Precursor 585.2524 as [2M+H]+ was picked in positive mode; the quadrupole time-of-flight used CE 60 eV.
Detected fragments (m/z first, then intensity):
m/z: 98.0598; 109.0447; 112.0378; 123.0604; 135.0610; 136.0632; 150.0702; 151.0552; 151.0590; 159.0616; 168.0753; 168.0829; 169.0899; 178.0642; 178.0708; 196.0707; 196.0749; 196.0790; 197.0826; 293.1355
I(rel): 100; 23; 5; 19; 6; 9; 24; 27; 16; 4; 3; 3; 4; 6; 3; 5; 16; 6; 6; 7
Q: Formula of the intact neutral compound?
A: C15H17FN2O3
Q: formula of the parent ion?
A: C30H35F2N4O6+
Q: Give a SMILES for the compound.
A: CN1C(=O)CCC1C(=O)NC1(c2ccccc2F)COC1
